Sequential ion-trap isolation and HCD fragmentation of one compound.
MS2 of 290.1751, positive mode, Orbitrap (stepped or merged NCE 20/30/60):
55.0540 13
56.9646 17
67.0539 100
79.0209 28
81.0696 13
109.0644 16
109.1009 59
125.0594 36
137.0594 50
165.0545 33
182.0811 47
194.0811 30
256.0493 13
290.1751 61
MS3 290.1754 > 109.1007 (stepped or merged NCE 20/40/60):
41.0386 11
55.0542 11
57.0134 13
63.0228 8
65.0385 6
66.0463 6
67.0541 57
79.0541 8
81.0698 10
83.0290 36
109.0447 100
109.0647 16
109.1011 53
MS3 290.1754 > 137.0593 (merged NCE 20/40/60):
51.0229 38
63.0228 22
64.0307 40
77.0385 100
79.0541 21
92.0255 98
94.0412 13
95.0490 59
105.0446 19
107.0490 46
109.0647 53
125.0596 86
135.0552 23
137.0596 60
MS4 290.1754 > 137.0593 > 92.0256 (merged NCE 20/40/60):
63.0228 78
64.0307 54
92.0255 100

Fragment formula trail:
C17H24NO3+ -(C9H11NO3)-> C8H13+
C17H24NO3+ -(C9H15NO)-> C8H9O2+ -(C2H5O)-> C6H4O+
Adduct: [M+H-H2O]+
Formula: C17H25NO4
Smiles: COc1cccc(OCC(=O)NCC(O)C2CCCCC2)c1
